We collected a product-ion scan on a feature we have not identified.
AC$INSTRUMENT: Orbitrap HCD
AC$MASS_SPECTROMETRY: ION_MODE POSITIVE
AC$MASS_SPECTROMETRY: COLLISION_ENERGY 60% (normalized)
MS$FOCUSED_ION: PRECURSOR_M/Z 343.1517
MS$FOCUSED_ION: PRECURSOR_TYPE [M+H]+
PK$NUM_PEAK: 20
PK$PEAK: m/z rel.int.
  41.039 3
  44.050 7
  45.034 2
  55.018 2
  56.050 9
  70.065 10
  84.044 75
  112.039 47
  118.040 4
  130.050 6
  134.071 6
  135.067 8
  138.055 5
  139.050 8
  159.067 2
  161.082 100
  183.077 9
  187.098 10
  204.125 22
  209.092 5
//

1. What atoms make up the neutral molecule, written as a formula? C16H18N6O3
2. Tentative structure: O=C(CN1C(=O)CCC1=O)N1CCN(c2ncnc3[nH]ccc23)CC1
